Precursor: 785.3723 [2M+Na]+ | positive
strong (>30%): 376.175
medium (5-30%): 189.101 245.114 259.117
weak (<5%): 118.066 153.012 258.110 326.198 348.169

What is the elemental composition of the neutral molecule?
C19H23N7O2
What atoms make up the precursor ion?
C38H46N14NaO4+
Index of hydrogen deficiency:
12
2D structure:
Cc1ccc(-c2nnn(Cc3nc(CC(=O)NC4CCCCC4)no3)n2)cc1
Which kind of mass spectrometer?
Bruker timsTOF Pro 2
Energy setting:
60 eV
CCS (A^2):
272.7
